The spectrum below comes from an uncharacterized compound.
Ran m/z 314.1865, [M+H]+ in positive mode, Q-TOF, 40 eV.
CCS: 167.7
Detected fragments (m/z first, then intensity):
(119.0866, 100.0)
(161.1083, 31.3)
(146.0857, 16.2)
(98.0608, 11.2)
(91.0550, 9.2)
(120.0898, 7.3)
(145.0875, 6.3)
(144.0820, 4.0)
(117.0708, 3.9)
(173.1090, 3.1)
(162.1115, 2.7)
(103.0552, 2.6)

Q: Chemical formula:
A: C18H23N3O2
Q: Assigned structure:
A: CCC(=O)N1CCC(c2nc(Cc3cc(C)ccc3C)no2)C1
